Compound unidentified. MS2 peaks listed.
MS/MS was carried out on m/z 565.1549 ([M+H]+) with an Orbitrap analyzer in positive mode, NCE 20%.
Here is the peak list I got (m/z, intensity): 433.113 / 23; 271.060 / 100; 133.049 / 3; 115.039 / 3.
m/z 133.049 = C5H9O4+. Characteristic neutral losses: C5H8O4 (an anhydropentose) to 433.113. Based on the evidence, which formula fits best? C26H28O14. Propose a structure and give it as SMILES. c1cc(-c2coc3cc(OC4OC(COC5OCC(O)(CO)C5O)C(O)C(O)C4O)cc(O)c3c2=O)ccc1O. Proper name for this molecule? Ambocin. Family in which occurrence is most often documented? Fabaceae.
